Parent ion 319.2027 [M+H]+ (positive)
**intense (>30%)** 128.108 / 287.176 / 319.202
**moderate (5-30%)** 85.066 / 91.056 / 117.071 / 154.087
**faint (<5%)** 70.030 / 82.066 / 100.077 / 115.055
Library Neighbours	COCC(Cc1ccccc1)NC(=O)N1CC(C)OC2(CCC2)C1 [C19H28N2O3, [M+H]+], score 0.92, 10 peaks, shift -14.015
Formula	C18H26N2O3
Fragments	287.176 C17H23N2O2+, 154.087 C8H12NO2+, 128.108 C7H14NO+, 117.071 C9H9+, 100.077 C5H10NO+, 91.056 C7H7+, 85.066 C5H9O+, 70.030 C3H4NO+
Neutral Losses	CH4O (methanol) to 287.176
Smiles	COCC(Cc1ccccc1)NC(=O)N1CCOC2(CCC2)C1
Name	N-(1-methoxy-3-phenylpropan-2-yl)-5-oxa-8-azaspiro[3.5]nonane-8-carboxamide
Instrument	Bruker timsTOF Pro 2
Collision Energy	20/40/60 eV combined
